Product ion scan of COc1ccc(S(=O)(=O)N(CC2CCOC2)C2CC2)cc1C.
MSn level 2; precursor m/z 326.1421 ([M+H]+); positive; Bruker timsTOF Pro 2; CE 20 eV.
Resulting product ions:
- 112.077 = 2
- 121.065 = 8
- 124.112 = 3
- 137.060 = 5
- 140.107 = 5
- 169.032 = 11
- 185.027 = 100
- 256.101 = 23
- 326.143 = 13
